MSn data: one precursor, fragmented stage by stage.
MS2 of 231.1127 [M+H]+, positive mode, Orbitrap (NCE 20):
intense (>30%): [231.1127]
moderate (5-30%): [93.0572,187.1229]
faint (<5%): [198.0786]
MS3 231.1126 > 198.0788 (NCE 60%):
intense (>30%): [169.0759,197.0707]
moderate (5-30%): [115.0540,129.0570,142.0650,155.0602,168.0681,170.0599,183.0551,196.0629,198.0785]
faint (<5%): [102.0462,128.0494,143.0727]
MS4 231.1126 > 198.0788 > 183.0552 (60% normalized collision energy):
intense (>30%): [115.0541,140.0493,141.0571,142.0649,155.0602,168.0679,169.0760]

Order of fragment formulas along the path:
C13H15N2O2+ -(CH5O)-> C12H10N2O+ -(CH3)-> C11H7N2O+
Formula	C13H14N2O2
Smiles	Cc1cc(C(=O)O)c(C)n1Cc1ccncc1
